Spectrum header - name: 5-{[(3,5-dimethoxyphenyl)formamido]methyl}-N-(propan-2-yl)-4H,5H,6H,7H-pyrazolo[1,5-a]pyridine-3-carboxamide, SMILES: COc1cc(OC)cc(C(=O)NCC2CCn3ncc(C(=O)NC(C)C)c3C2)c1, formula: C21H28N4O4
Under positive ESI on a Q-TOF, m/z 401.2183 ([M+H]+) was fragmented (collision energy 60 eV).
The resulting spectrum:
309.1109|18,308.1037|33,278.0936|17,165.0555|29,161.0718|100,137.0604|36,122.0371|33,106.0659|13
CCS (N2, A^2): 199.1
